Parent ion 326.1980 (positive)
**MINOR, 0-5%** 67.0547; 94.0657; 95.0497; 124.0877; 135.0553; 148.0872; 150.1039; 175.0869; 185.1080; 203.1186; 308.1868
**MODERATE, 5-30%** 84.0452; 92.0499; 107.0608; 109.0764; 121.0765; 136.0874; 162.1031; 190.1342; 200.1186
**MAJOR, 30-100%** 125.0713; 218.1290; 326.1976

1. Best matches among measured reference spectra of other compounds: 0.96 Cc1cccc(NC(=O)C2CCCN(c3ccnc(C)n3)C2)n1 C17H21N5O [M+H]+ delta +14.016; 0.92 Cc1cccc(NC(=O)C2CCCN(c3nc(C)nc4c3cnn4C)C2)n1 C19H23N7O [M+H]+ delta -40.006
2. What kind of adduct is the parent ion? [M+H]+
3. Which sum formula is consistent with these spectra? C18H23N5O
4. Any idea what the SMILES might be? Cc1cccc(NC(=O)C2CCCN(c3cc(C)nc(C)n3)C2)n1
5. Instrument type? Bruker timsTOF Pro 2
6. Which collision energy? 20/40/60 eV combined
7. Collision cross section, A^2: 183.5
